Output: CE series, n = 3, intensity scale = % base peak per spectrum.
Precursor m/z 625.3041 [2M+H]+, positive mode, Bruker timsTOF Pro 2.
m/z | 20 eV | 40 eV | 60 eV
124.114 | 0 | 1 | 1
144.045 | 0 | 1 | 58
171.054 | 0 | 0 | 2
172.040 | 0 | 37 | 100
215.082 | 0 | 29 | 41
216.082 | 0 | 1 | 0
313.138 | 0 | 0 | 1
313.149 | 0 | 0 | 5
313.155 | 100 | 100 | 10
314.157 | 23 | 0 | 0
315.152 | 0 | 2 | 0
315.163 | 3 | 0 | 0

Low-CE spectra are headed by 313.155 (C18H21N2O3+); high-CE spectra are headed by 172.040 (C10H6NO2+).
{"fragments": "313.155 C18H21N2O3+; 215.082 C12H11N2O2+; 172.040 C10H6NO2+; 144.045 C9H6NO+", "formula": "C18H20N2O3", "smiles": "O=C(c1cc2ccccc2c(=O)[nH]1)N1CCOC2CCCCC21"}
